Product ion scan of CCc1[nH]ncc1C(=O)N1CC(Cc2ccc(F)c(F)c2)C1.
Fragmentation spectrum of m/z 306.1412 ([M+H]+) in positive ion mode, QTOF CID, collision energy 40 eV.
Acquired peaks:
dominant (above 30% of base peak):
123.0559; 127.0358
intermediate (5-30%):
95.0608; 147.0611; 167.0672
minor (below 5%):
108.0323; 152.0440; 165.0515
